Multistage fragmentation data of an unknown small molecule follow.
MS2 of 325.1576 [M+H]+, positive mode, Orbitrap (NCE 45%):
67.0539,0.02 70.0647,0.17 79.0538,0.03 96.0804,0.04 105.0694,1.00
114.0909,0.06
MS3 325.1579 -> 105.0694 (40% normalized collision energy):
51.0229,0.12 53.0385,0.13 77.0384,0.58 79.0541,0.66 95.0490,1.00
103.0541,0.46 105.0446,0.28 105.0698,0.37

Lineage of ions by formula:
C16H25N2O3S+ -(C8H16N2O3S)-> C8H9+
FORMULA: C16H24N2O3S
SMILES: O=S(=O)(CCc1ccccc1)NC1CN(C2CCOCC2)C1
